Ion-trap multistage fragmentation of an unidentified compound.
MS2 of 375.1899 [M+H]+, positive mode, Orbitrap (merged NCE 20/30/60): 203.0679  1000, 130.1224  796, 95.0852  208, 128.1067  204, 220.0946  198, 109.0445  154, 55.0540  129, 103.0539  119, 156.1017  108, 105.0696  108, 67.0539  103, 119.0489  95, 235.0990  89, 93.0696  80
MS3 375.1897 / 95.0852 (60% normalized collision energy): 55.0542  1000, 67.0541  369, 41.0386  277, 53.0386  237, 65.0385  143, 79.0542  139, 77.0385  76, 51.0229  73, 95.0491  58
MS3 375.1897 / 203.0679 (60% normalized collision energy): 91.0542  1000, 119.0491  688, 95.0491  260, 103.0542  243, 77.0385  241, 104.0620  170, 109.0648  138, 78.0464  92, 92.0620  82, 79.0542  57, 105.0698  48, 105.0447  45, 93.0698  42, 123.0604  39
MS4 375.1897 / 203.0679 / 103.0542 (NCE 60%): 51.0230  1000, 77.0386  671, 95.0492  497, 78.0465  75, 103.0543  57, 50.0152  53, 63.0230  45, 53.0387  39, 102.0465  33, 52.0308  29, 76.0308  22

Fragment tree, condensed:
C18H26F3N2O3+, minus C11H15F3N2O3 gives C7H11+
C18H26F3N2O3+, minus C8H16N2O2 gives C10H10F3O+, minus C2H3F3O gives C8H7+
Question: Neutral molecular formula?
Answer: C18H25F3N2O3
Question: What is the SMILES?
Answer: c1cc(CNC(=O)NC(C)CC2CCOC2)ccc1COCC(F)(F)F
